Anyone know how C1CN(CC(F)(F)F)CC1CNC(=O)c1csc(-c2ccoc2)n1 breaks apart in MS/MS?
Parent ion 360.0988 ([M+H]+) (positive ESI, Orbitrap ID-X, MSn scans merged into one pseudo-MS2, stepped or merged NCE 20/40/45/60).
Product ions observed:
ProductMz    int
56.9793      404
106.0286     194
150.0007     195
164.0681     238
166.0838     296
180.0113     368
196.0061     999
360.0985     288
